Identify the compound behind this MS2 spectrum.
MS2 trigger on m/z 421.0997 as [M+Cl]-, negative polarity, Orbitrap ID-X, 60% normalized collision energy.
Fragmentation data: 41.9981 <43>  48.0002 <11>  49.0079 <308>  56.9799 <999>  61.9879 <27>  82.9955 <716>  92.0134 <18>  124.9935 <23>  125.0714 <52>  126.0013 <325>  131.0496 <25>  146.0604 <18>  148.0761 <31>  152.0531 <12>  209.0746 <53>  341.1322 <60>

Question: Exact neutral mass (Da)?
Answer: 386.1300
Question: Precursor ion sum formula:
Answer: C20H22ClN2O4S-
Question: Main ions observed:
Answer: 341.1322 C19H21N2O2S-; 148.0761 C9H10NO-; 126.0013 C5H4NOS-; 125.0714 C6H9N2O-; 82.9955 C4H3S-; 41.9981 CNO-
Question: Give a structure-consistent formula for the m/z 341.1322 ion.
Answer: C19H21N2O2S-
Question: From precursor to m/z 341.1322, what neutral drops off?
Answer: CHClO2
Question: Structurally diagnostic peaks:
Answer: 41.9981 = cyanate
Question: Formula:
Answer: C20H22N2O4S
Question: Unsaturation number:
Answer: 11
Question: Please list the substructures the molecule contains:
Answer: carboxylic acid, amide, benzene ring, piperidine, thiophene
Question: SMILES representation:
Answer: O=C(O)c1ccc(C(=O)NC2CCN(C(=O)CCc3ccccc3)CC2)s1
